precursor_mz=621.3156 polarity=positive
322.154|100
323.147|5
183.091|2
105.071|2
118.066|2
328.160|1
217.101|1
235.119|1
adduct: [2M+Na]+
neutral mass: 299.1634
formula: C17H21N3O2
groups: amide, methoxy, benzene ring, piperidine, pyrazole
smiles: COc1ccc(C(=O)N2CCCC(c3cc(C)[nH]n3)C2)cc1
instrument: Bruker timsTOF Pro 2
collision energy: 60 eV
ccs: 244.2
